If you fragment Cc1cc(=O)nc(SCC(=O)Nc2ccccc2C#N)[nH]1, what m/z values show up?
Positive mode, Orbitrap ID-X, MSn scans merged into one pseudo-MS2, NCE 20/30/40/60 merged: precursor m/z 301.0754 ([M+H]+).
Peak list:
strong (>30%): 55.018 96.044 155.027 [C6H7N2OS+] 183.022 [C7H7N2O2S+]
medium (5-30%): 67.018 71.990 [C2H2NS+] 268.095 284.049 [C14H10N3O2S+] 301.076 [C14H13N4O2S+]
weak (<5%): 185.058 191.027 [C9H7N2OS+] 242.038 [C12H8N3OS+]
